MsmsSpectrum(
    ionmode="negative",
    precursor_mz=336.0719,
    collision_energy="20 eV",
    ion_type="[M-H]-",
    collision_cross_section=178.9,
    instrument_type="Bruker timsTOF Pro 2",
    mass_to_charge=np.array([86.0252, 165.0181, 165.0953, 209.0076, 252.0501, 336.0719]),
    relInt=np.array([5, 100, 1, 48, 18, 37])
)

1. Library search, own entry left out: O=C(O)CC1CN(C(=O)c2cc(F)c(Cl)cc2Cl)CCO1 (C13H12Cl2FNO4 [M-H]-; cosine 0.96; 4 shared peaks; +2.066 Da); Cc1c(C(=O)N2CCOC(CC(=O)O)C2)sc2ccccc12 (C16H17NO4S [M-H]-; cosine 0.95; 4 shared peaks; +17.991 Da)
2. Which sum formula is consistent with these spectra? C16H16FNO4S
3. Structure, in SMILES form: c1cc2sc(C(=O)N3CCOC(CC(=O)O)C3)c(C)c2cc1F
